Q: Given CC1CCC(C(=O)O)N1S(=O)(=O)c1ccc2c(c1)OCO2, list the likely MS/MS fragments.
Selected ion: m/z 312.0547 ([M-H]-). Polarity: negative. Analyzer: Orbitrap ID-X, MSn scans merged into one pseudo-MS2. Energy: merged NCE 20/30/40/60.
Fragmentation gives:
312.054	0.23
184.991	1.00
121.030	0.38
109.029	0.27
91.019	0.97
65.003	0.41
63.962	0.08
41.003	0.13
